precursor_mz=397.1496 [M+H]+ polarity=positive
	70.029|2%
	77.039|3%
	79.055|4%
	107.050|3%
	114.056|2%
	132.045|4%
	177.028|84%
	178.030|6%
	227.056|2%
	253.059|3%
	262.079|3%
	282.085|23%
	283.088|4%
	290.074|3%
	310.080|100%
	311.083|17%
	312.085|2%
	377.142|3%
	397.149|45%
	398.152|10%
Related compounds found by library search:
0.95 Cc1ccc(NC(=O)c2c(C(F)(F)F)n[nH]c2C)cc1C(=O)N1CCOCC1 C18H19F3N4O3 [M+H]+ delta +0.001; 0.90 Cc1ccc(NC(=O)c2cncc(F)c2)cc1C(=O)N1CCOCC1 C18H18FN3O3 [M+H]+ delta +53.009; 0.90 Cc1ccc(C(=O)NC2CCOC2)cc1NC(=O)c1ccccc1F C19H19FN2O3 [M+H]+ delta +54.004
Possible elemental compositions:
C12H24N6O7S (-1.0 ppm), C9H24F3N8O2PS (-2.4 ppm), C18H19F3N4O3 (+3.5 ppm), C16H27F2N2O3PS (-6.3 ppm), C16H18F6N4O (+9.7 ppm); 146 CHNOPSFCl formulas within 10 ppm
Top-ranked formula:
C18H19F3N4O3
What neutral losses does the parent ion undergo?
C4H9NO (morpholine) to 310.080
Give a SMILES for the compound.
Cc1ccc(NC(=O)c2cnn(C)c2C(F)(F)F)cc1C(=O)N1CCOCC1
MS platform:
Bruker timsTOF Pro 2
Energy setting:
stepped 20/40/60 eV
CCS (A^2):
192.4
